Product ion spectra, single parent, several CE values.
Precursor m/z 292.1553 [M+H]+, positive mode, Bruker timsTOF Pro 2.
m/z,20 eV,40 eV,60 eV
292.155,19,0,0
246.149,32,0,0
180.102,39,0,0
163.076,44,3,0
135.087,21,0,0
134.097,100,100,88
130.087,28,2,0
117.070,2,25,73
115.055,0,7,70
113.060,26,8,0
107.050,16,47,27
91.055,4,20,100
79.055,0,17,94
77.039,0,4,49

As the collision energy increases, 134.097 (C9H12N+) gives way to 91.055 (C7H7+) as the dominant ion.
formula	C16H21NO4
smiles	C(C)C(NC(=O)C1CCCOC1)(C(=O)O)c1ccccc1
name	2-[(oxan-3-yl)formamido]-2-phenylbutanoic acid
